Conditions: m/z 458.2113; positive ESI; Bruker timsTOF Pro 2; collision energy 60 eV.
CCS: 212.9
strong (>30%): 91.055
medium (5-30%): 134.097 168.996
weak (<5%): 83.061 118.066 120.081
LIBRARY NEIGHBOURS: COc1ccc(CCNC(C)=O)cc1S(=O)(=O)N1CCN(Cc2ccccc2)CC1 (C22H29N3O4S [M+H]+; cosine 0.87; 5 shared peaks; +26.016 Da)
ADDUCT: [M+H]+
FORMULA: C24H31N3O4S
FRAGMENTS: 168.996 C7H5O3S+; 134.097 C9H12N+; 91.055 C7H7+
NAME: 4-{3-[(4-benzylpiperazin-1-yl)sulfonyl]benzoyl}-2,6-dimethylmorpholine
SMILES: CC1CN(C(=O)c2cccc(S(=O)(=O)N3CCN(Cc4ccccc4)CC3)c2)CC(C)O1
